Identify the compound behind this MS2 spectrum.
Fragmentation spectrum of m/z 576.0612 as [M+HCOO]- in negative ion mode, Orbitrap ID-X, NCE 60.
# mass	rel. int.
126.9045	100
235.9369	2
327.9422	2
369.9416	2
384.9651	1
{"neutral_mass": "531.0631", "precursor_ion": "C22H22F3IN3O4-", "formula": "C21H21F3IN3O2", "rdbe": "11", "groups": "amide; alcohol; secondary amine; aniline nitrogen; benzene ring; piperidine; aryl fluoride", "smiles": "O=C(c1ccc(F)c(F)c1Nc1ccc(I)cc1F)N1CC(O)(C2CCCCN2)C1", "name": "Cobimetinib"}
